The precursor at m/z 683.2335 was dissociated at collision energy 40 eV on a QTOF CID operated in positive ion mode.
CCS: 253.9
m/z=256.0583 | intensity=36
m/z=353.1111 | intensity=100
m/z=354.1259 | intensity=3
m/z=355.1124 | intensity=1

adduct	[2M+Na]+
formula	C17H18N2O5
fragments	353.1111 C17H18N2NaO5+
groups	carboxylic acid; amide; methoxy; benzene ring; pyrrolidine
name	1-[2-(4-methoxyphenyl)-5-methyl-1,3-oxazole-4-carbonyl]pyrrolidine-2-carboxylic acid
smiles	COc1ccc(-c2nc(C(=O)N3CCCC3C(=O)O)c(C)o2)cc1
